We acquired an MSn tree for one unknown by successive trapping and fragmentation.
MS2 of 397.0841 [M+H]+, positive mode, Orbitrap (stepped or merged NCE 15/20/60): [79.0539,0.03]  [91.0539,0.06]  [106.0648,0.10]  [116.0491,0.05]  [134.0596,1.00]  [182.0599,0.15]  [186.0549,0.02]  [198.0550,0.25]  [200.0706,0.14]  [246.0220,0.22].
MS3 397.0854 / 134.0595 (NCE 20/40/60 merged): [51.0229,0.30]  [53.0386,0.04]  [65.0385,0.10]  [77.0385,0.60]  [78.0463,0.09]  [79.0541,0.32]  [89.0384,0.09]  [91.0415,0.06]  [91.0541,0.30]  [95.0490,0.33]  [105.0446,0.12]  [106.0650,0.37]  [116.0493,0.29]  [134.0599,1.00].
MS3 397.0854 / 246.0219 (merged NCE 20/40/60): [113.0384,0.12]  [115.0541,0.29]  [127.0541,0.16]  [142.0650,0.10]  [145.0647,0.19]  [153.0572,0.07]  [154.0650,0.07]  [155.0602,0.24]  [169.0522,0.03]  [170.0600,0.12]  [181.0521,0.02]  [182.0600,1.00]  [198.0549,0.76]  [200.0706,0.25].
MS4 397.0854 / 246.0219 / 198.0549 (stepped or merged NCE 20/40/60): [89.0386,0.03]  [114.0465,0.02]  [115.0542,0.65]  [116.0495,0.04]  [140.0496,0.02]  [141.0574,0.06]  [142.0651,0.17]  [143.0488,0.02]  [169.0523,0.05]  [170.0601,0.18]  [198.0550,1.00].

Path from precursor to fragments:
C20H17N2O5S+, minus C12H9NO4S gives C8H8NO+
C20H17N2O5S+, minus C8H9NO2 gives C12H8NO3S+, minus OS gives C12H8NO2+
Chemical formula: C20H16N2O5S. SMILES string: CN1C(=O)c2cccc3c(S(=O)(=O)N(C)c4ccccc4C(=O)O)ccc1c23. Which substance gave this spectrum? 2-{methyl[(1-methyl-2-oxo-1,2-dihydrobenzo[cd]indol-6-yl)sulfonyl]amino}benzoic acid.
